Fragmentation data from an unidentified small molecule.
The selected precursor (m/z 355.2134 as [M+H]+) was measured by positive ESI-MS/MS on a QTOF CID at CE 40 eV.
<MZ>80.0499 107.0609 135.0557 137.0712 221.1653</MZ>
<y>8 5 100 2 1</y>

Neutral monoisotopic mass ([M+H]+): 355.2134 - 1.0073 = 354.2061 Da
41 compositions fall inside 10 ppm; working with C20H26N4O2 (+1.5 ppm; RDBE 10).
Here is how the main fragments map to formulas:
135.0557 C7H7N2O+, loss of C13H20N2O
107.0609 C6H7N2+, loss of C14H20N2O2
80.0499 C5H6N+, loss of C15H21N3O2
Formula C20H26N4O2 - structure CNc1ccc(C(=O)N2CCN(c3ccccc3OC)CCC2C)cn1.
